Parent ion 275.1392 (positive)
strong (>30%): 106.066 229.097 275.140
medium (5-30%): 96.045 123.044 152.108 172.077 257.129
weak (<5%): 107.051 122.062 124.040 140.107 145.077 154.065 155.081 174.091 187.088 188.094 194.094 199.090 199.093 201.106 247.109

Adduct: [M+H]+
Formula: C15H18N2O3
Fragments: 257.129 C15H17N2O2+, 229.097 C13H13N2O2+, 106.066 C7H8N+
Neutral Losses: H2O (water) to 257.129; C2H6O (ethanol) to 229.097
Smiles: CCOCc1ccc(NC(=O)Cc2cc(C)on2)cc1
Instrument: Bruker timsTOF Pro 2
Collision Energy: 20 eV
Ccs: 164.0
